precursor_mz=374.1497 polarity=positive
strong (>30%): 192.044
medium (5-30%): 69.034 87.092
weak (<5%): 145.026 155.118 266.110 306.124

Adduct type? [M+H]+
Q: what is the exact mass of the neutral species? 373.1413
Which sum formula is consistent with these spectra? C17H19F4N3O2
What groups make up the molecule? amide; aniline nitrogen; benzene ring; piperazine; trifluoromethyl; aryl fluoride
Give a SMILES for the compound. N1(C(=O)C2CC2)CCN(C(=O)CNc2cc(C(F)(F)F)ccc2F)CC1
Which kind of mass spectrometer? Bruker timsTOF Pro 2
CE: 40 eV
Collision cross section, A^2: 180.4
